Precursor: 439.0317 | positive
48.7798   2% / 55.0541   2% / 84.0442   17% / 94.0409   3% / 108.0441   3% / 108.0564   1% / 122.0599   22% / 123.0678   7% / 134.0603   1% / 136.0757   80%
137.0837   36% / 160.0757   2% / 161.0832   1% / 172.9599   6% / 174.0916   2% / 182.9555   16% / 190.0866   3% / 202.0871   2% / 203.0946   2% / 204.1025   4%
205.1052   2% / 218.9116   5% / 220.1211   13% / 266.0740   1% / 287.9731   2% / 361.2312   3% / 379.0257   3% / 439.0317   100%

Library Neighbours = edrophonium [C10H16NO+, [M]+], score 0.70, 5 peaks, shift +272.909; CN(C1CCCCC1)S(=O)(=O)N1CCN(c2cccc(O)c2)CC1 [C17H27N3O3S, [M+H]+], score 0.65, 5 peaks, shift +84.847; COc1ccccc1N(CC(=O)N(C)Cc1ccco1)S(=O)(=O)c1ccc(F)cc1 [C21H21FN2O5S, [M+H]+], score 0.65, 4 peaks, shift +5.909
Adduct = [M+H]+
Formula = C18H19BrN2O4S
Smiles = COc1ccc(N2CC(CNS(=O)(=O)c3ccc(Br)cc3)CC2=O)cc1
Instrument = Orbitrap ID-X
Collision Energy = stepped or merged NCE 20/45/60
